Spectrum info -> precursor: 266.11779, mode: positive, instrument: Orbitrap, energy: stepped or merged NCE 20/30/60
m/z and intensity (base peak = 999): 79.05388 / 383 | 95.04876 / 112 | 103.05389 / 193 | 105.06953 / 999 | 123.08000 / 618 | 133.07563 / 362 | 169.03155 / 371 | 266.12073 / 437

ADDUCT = [M+H-H2O]+
NEUTRAL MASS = 283.1220
FORMULA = C14H18FNO4
SMILES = CC(C)(C)OC(=O)NC(CC(=O)O)c1ccc(F)cc1
